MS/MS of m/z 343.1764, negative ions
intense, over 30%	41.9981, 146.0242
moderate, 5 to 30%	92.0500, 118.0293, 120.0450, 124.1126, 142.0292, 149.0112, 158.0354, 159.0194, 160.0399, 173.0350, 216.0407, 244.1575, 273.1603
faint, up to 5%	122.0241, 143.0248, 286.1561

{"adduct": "[M-H]-", "neutral_mass": "344.1848", "formula": "C18H24N4O3", "diagnostic_ions": "41.9981 = cyanate", "smiles": "CC1CCN(C(=O)Nc2ccc(C3=NNC(=O)CO3)cc2)CC1(C)C", "instrument": "Orbitrap ID-X", "collision_energy": "60% (normalized)"}
